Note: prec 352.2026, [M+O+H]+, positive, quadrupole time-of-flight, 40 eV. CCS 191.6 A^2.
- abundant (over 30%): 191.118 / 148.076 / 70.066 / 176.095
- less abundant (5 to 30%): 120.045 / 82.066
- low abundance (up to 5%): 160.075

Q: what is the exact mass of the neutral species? 335.1998. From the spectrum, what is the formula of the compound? C21H25N3O. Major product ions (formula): 191.118 C11H15N2O+, 176.095 C10H12N2O+, 148.076 C9H10NO+, 82.066 C5H8N+, 70.066 C4H8N+. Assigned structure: CCN(CC(=O)NCCc1ccccc1)C(C)c1ccc(C#N)cc1.
